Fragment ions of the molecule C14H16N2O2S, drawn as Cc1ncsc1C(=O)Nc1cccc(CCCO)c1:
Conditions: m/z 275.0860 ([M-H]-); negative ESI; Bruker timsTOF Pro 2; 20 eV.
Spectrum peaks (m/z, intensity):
Strong, >30% at m/z 98.007 176.072 275.086.
Medium, 5-30% at m/z 70.997 120.046 174.056.
Weak, <5% at m/z 146.060 148.077.
Ion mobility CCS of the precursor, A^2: 165.5
